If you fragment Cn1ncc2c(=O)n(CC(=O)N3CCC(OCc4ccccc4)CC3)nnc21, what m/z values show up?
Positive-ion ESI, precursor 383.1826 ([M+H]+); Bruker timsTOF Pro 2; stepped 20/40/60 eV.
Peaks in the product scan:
81.022 21
82.030 38 C4H4NO+
84.081 50 C5H10N+
91.055 999 C7H7+
100.076 48 C5H10NO+
109.040 164
136.051 27
164.057 238 C6H6N5O+
192.052 183 C7H6N5O2+
192.139 206 C12H18NO+
383.183 150 C19H23N6O3+
Ion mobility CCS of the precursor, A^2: 187.9
